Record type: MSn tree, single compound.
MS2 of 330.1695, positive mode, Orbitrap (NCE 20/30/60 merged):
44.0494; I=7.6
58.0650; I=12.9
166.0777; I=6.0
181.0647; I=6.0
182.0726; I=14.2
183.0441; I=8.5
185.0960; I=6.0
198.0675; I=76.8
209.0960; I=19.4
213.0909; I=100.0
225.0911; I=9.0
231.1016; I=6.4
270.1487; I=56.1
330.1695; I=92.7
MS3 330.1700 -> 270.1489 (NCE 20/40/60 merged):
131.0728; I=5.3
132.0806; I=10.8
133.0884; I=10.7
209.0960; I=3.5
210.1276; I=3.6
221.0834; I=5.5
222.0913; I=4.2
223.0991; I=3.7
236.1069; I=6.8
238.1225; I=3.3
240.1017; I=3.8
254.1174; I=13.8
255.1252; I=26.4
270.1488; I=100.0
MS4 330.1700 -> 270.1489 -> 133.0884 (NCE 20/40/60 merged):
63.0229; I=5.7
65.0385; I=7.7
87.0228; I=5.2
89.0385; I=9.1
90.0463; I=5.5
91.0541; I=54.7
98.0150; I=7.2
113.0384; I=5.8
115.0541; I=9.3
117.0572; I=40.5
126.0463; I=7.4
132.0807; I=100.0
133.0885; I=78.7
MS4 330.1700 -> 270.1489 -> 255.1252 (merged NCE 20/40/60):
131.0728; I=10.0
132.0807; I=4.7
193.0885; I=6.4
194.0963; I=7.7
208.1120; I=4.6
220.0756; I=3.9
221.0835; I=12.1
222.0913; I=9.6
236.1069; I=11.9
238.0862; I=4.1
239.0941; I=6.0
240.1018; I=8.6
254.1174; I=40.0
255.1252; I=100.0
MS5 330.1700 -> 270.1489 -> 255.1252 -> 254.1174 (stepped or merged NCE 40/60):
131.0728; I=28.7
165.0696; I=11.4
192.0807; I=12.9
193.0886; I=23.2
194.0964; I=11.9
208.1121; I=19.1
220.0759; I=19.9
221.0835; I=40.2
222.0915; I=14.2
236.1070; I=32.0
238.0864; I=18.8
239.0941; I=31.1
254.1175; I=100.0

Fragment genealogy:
C19H24NO4+ -(C2H4O2)-> C17H20NO2+ -(C8H9O2)-> C9H11N+
C19H24NO4+ -(C2H4O2)-> C17H20NO2+ -(CH3)-> C16H17NO2+ -(H)-> C16H16NO2+
ADDUCT: [M+H]+
FORMULA: C19H23NO4
NAME: O-Acetylgalanthamine
SMILES: c12ccc(OC)c3c1C1(C=CC(OC(C)=O)CC1O3)CCN(C)C2
MAIN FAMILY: Amaryllidaceae
